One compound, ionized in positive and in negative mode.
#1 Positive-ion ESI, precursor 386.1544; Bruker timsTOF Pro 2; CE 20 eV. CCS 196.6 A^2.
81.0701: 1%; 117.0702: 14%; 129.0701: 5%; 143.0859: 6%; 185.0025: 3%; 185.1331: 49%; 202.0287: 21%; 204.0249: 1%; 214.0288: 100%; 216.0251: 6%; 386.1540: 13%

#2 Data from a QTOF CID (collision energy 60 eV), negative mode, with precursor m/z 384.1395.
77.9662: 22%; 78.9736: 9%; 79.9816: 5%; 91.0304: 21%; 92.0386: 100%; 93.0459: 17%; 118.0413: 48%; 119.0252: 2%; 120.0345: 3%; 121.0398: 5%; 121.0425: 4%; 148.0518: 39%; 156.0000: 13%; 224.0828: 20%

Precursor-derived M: 385.1471 from 386.1544 as [M+H]+, 385.1468 from 384.1395 as [M-H]-.
Determine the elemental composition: C20H23N3O3S. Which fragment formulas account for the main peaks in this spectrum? from the [M-H]- precursor, 156.0000 C5H4N2O2S-; 93.0459 C5H5N2-; 92.0386 C5H4N2-; 91.0304 C5H3N2-; 77.9662 NO2S-. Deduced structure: NS(=O)(=O)c1ccc(C(=O)N2CC3(CCCCC3)C2c2ccccc2)nc1. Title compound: 6-{1-phenyl-2-azaspiro[3.5]nonane-2-carbonyl}pyridine-3-sulfonamide.
